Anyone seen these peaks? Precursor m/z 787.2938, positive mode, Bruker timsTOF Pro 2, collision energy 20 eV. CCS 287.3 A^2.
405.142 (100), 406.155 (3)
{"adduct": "[2M+Na]+", "formula": "C17H18F4N6", "precursor_ion": "C34H36F8N12Na+"}
